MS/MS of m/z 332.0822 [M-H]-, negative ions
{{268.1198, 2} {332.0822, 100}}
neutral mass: 333.0896
formula: C14H15N5O3S
smiles: CC1(NC(=O)c2ccc3c(c2)S(=O)(=O)Nc2ncnn2-3)CCC1
instrument: Orbitrap ID-X
collision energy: NCE 20
